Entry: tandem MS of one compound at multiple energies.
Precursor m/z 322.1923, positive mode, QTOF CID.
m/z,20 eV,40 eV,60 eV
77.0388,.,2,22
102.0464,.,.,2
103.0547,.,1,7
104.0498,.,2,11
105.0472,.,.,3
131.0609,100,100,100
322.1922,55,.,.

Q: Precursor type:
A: [M+H]+
Q: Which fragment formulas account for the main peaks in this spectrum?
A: 131.0609 C8H7N2+; 77.0388 C6H5+
Q: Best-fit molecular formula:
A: C20H23N3O
Q: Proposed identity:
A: [(1H-indazol-7-yl)methyl][(4-phenyloxan-4-yl)methyl]amine
Q: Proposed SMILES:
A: c1ccc(C2(CNCc3cccc4cn[nH]c34)CCOCC2)cc1
